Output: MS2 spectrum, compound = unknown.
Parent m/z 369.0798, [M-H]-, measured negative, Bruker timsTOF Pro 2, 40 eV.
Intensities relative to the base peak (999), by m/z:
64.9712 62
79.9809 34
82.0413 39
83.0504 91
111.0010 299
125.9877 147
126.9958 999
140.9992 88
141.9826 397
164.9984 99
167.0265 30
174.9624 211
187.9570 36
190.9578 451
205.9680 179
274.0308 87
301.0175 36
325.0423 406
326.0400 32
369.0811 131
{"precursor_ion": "C15H18ClN4O3S-", "formula": "C15H19ClN4O3S", "rdbe": "8", "groups": "sulfonamide; benzene ring; aryl chloride", "smiles": "c1(CNS(=O)(=O)c2cc(Cl)ccc2OCC2CCC2)cnnn1C"}
